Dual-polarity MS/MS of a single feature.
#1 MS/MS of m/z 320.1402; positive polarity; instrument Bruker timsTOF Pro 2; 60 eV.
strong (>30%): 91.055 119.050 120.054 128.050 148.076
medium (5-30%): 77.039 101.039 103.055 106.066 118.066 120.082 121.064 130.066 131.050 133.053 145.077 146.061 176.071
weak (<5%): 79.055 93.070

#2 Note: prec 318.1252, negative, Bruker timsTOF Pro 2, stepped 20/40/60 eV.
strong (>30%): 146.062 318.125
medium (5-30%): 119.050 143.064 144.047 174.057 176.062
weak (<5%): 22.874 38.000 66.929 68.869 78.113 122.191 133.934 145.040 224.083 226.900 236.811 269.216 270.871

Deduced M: 319.1329 from 320.1402 as [M+H]+; 319.1325 from 318.1252 as [M-H]-.
Q: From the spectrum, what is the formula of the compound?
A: C19H17N3O2
Q: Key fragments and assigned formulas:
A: from the [M-H]- precursor, 174.057 C10H8NO2-; 146.062 C9H8NO-; 144.047 C9H6NO-; 143.064 C9H7N2-; 119.050 C8H7O-
Q: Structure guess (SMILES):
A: CC(Nc1ccc2ccccc2n1)c1ccc2c(c1)NC(=O)CO2
Q: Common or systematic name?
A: 6-{1-[(quinolin-2-yl)amino]ethyl}-3,4-dihydro-2H-1,4-benzoxazin-3-one
